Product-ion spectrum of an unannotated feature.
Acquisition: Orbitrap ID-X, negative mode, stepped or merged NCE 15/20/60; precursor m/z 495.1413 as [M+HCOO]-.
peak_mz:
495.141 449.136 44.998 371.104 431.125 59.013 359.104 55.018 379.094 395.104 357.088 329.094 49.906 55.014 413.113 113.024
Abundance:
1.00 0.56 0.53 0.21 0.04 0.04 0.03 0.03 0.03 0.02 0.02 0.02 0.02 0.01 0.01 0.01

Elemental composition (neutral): C23H27ClO7. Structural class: Carbohydrates and carbohydrate conjugates. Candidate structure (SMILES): OCC1OC(c2ccc(Cl)c(Cc3ccc(OC4CCOC4)cc3)c2)C(O)C(O)C1O. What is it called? Empagliflozin.
